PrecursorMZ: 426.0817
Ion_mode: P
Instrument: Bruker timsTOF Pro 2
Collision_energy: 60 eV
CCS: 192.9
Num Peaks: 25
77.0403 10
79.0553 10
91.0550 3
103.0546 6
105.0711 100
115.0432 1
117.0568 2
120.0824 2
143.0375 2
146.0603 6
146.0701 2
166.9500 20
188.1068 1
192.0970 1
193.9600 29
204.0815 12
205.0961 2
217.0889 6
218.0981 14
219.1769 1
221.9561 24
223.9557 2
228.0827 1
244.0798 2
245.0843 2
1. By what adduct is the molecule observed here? [M+H]+
2. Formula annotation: C21H20BrN3O2
3. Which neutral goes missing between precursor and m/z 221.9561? C12H16N2O
4. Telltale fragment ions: 91.0550 = benzyl/tropylium, 77.0403 = phenyl
5. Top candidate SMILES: O=C(NCc1cccc(CN2CCCC2=O)c1)c1cc2cc(Br)ccc2[nH]1
